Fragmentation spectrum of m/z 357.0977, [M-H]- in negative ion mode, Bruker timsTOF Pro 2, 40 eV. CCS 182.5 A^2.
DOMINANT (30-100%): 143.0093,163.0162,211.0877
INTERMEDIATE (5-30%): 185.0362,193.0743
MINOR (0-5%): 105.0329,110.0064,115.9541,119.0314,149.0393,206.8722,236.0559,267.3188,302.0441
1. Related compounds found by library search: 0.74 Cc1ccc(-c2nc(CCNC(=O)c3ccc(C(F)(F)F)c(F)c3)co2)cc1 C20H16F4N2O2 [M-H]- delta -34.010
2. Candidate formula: C15H14F4N4O2
3. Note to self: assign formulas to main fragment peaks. 193.0743 C8H9N4O2-, 163.0162 C7H3F4-, 105.0329 C7H5O-
4. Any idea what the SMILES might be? O=C(NCC1CCOC1c1ncn[nH]1)c1cc(C(F)(F)F)ccc1F
